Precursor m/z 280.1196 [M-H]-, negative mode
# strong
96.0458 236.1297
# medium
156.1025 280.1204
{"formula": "C14H19NO5", "neutral_losses": "CO2 (carbon dioxide) to 236.1297", "smiles": "CC1CCC(CCC(=O)NCc2ccc(C(=O)O)o2)O1", "instrument": "Bruker timsTOF Pro 2", "collision_energy": "20 eV", "ccs": "165.8"}
